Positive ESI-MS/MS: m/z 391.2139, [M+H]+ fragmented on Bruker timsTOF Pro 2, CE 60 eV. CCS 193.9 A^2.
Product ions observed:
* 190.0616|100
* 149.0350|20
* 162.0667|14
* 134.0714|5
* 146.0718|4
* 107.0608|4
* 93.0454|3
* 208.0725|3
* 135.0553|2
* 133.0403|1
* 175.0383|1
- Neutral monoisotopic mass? 390.2056
- Precursor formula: C23H27N4O2+
- Which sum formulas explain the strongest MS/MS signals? 190.0616 C9H8N3O2+, 162.0667 C8H8N3O+, 146.0718 C8H8N3+, 134.0714 C7H8N3+
- Ion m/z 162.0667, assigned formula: C8H8N3O+
- Molecular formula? C23H26N4O2
- Candidate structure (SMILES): Cn1cc(C(=O)N2CC3(CCCCC3)C2c2ccccc2)c(=O)c2cnn(C)c21
